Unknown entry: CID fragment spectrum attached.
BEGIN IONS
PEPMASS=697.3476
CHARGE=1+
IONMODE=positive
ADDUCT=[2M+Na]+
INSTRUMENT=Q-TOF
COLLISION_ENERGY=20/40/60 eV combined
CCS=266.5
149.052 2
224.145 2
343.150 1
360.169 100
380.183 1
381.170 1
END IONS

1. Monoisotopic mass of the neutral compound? 337.1790
2. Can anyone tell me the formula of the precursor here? C40H46N6NaO4+
3. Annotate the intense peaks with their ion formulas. 360.169 C20H23N3NaO2+
4. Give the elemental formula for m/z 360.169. C20H23N3NaO2+
5. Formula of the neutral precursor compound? C20H23N3O2
6. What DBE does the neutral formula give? 11
7. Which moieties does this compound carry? amide; urea; benzene ring
8. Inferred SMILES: NC(=O)NCCC(=O)N1CCc2ccccc2C1Cc1ccccc1
